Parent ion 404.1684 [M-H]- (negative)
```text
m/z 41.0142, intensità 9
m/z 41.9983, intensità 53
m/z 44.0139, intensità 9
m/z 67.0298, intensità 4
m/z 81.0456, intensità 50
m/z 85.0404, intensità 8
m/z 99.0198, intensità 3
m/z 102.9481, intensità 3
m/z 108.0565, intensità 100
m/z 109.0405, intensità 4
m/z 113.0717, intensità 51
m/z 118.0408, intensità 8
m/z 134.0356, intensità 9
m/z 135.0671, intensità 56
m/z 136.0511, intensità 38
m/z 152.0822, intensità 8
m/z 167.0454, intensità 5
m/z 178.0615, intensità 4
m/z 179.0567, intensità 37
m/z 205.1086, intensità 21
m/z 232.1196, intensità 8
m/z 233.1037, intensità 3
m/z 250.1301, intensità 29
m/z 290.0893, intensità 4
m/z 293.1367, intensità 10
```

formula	C17H23N7O5
fragments	250.1301 C11H16N5O2-; 179.0567 C7H7N4O2-; 136.0511 C6H6N3O-; 135.0671 C6H7N4-; 113.0717 C5H9N2O-; 108.0565 C5H6N3-; 81.0456 C4H5N2-; 41.9983 CNO-
groups	amide, imide, urea, pyrrolidine, imidazole
smiles	N(C(=O)C1CC(=O)N(C)C(=O)N1)C(Cc1cnc[nH]1)C(=O)N1CCCC1C(N)=O
name	Taltirelin
instrument	Orbitrap ID-X, MSn scans merged into one pseudo-MS2
collision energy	stepped or merged NCE 20/30/40/60
